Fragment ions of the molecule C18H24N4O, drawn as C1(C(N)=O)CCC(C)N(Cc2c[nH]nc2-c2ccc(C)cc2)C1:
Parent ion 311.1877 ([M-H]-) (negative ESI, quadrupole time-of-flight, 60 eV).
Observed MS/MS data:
141.1025 / 100; 157.0750 / 21; 169.0754 / 17; 84.0471 / 10; 182.0715 / 9; 121.0757 / 6; 109.0559 / 5; 139.0877 / 5
Collision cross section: 177.9
